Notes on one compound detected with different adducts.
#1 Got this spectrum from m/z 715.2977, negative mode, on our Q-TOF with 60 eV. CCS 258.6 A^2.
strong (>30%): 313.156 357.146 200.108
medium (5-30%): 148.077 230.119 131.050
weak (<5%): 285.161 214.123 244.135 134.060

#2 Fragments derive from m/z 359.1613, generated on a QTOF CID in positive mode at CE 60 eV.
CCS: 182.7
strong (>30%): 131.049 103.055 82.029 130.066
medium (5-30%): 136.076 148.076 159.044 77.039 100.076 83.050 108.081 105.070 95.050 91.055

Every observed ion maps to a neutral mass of 358.1525 from 715.2977 as [2M-H]-; 358.1540 from 359.1613 as [M+H]+.
formula	C19H22N2O5
fragments	from the [M+H]+ precursor, 136.076 C8H10NO+; 131.049 C9H7O+; 130.066 C9H8N+; 103.055 C8H7+; 82.029 C4H4NO+
smiles	n1oc(C2(NC(=O)CCc3ccccc3C(=O)O)CCOCC2)cc1C
